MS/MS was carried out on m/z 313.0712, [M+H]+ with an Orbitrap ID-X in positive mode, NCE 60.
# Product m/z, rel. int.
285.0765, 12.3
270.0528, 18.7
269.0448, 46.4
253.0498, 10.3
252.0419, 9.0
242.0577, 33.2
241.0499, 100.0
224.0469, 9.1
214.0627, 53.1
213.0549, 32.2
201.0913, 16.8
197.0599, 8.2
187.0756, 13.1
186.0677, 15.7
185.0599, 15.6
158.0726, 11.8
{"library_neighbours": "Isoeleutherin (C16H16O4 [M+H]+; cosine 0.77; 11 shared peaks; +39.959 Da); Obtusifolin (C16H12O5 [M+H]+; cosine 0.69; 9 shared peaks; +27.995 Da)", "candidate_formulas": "C13H9ClN8 (+0.2 ppm), C17H12O6 (+1.7 ppm), C12H13ClN4O4 (+4.5 ppm); 34 CHNOPSFCl formulas within 5 ppm", "formula": "C17H12O6", "fragments": "270.0528 C15H10O5+, 269.0448 C15H9O5+, 242.0577 C14H10O4+, 241.0499 C14H9O4+, 214.0627 C13H10O3+, 213.0549 C13H9O3+, 201.0913 C13H13O2+, 186.0677 C12H10O2+", "class": "Furanocoumarins", "groups": "ketone; methoxy; benzene ring", "smiles": "COc1cc2c(c3oc(=O)c4c(c13)CCC4=O)C1C=COC1O2", "name": "AFLATOXIN B1", "reported_from": "Homo sapiens"}
